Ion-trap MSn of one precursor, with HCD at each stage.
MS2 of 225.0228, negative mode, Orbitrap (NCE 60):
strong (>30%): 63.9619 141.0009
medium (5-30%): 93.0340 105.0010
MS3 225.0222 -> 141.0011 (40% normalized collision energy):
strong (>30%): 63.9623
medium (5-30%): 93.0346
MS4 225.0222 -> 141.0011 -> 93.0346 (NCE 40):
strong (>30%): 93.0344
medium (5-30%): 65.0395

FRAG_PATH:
C10H9O4S- -(C4H4O2)-> C6H5O2S- -(OS)-> C6H5O-
1. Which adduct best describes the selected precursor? [M-H]-
2. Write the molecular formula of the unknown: C10H10O4S
3. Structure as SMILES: O=C(O)C1(S(=O)(=O)c2ccccc2)CC1
4. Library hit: 1-(phenylsulfonyl)cyclopropanecarboxylic acid
